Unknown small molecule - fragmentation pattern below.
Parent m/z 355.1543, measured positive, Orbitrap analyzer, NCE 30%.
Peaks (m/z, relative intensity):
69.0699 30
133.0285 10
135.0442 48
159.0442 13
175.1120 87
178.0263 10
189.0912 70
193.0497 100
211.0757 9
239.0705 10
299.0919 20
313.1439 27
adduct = [M+H]+
formula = C21H22O5
smiles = CC(C)=CCc1cc(C(=O)C=Cc2ccc(O)c(O)c2OC)ccc1O
name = Licochalcone D
main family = Fabaceae
